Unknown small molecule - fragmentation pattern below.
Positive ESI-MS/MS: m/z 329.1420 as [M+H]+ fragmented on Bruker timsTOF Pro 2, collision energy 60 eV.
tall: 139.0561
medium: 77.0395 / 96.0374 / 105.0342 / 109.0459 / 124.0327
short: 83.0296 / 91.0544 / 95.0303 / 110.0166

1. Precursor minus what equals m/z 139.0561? C9H10N4O
2. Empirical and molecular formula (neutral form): C17H17FN4O2
3. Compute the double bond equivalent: 11
4. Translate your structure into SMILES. COc1ccc(CN(C)C(=O)Cn2nnc3ccccc32)cc1F
